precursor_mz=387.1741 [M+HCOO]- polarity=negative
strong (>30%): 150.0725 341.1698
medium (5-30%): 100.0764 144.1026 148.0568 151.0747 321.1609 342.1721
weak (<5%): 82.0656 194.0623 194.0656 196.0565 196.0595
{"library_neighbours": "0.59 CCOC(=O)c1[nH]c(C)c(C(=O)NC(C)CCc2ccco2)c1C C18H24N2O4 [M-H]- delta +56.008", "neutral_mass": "342.1755", "formula": "C17H24F2N2O3", "fragments": "341.1698 C17H23F2N2O3-; 150.0725 C9H9FN-; 148.0568 C9H7FN-; 144.1026 C7H14NO2-; 100.0764 C5H10NO-", "smiles": "CC(CNC(=O)N1CCOCC1CC(C)O)c1ccc(F)cc1F", "instrument": "Bruker timsTOF Pro 2", "collision_energy": "20/40/60 eV combined", "ccs": "185.7"}
